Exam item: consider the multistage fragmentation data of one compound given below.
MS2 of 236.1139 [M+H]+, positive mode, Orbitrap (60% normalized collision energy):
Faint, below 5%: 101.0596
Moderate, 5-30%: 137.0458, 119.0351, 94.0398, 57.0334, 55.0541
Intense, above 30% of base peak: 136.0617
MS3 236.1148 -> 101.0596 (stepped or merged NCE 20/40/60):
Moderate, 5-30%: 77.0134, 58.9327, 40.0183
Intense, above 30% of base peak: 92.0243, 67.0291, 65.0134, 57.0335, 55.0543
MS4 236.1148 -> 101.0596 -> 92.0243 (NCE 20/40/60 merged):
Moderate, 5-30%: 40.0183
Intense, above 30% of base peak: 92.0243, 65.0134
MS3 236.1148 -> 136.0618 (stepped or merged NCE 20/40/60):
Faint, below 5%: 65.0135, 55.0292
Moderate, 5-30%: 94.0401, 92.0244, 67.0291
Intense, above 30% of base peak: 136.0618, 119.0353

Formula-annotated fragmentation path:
C10H14N5O2+ -(C5H5N5)-> C5H9O2+
C10H14N5O2+ -(C5H8O2)-> C5H6N5+
Question: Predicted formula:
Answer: C10H13N5O2
Question: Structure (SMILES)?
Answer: n1cnc2c(ncn2C2CCC(CO)O2)c1N
Question: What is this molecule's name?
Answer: 2',3'-Dideoxyadenosine
